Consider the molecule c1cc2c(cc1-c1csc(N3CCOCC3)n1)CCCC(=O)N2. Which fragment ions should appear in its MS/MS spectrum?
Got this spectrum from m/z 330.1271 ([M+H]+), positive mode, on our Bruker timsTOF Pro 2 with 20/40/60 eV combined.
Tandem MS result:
Tall, > 30 %: m/z 330.1276 [C17H20N3O2S+]
Medium, 5–30 %: m/z 162.0378,230.0743 [C12H12N3S+],286.1008 [C15H16N3OS+]
Short, ≤ 5 %: m/z 130.0658 [C9H8N+],132.0815 [C9H10N+],156.0814,157.0870,200.0530 [C12H10NS+],216.0580 [C11H10N3S+],217.0617,218.0658,284.0850 [C15H14N3OS+]
